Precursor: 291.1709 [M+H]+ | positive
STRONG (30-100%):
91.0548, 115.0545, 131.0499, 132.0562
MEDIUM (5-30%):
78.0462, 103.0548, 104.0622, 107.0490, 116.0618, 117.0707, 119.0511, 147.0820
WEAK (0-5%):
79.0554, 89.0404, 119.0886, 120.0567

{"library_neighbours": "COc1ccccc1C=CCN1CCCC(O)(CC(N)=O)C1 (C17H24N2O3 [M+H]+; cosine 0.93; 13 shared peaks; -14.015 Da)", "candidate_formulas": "C16H22N2O3 (+2.0 ppm), C15H27ClO3 (-4.3 ppm), C14H19FN6 (-6.5 ppm), C16H22F4 (-7.4 ppm); 14 CHNOPSFCl formulas within 10 ppm", "formula": "C16H22N2O3", "smiles": "COc1ccccc1C=CCN1CCOC(C)C1C(N)=O", "instrument": "Bruker timsTOF Pro 2", "collision_energy": "60 eV", "ccs": "242.3"}
